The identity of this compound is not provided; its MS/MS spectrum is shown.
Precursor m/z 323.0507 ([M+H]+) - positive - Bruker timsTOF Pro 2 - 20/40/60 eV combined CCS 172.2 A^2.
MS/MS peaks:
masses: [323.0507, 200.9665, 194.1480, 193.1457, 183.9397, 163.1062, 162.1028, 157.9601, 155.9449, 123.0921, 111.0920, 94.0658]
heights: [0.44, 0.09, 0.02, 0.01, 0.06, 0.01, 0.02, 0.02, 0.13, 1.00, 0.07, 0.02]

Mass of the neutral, [M+H]+ basis: 323.0507 - 1.0073 = 322.0434 Da
The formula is C13H15BrN4O (+1.6 ppm, RDBE 8).
Interpreting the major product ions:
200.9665 C6H6BrN2O+, loss of C7H10N2
183.9397 C6H3BrNO+, loss of C7H13N3
155.9449 C5H3BrN+, loss of C8H13N3O
123.0921 C7H11N2+, loss of C6H5BrN2O
111.0920 C6H11N2+, loss of C7H5BrN2O
Putative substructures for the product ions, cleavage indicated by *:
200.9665 *NC(=O)c1cncc(Br)c1
183.9397 *C(=O)c1cncc(Br)c1
155.9449 *c1cncc(Br)c1
123.0921 *Cc1c(C)nn(C)c1C
Taken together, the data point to 5-bromo-N-[(1,3,5-trimethyl-1H-pyrazol-4-yl)methyl]pyridine-3-carboxamide (C13H15BrN4O; c1ncc(C(=O)NCc2c(C)nn(C)c2C)cc1Br).
